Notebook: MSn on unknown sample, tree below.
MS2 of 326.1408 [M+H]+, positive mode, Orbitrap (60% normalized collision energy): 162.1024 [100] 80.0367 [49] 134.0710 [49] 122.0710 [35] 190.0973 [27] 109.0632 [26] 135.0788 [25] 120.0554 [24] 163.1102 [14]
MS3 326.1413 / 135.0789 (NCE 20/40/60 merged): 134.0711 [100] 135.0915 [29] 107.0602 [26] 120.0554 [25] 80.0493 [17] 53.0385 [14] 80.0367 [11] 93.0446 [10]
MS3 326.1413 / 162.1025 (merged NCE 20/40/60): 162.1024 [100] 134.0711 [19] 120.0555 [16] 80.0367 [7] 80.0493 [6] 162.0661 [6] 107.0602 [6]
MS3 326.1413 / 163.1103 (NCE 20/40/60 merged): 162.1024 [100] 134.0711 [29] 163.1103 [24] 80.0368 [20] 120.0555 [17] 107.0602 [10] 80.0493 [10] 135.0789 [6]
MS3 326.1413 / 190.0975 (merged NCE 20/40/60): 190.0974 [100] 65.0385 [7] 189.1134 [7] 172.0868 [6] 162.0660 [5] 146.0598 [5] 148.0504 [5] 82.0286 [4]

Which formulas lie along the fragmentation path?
C17H17FN5O+, minus C10H8FN2O gives C7H9N3+
C17H17FN5O+, minus C8H5FN2O gives C9H12N3+
C17H17FN5O+, minus C8H4FN2O gives C9H13N3+
Formula: C17H16FN5O
Smiles: Fc1ccccc1-c1noc(-c2cncnc2N2CCCCC2)n1
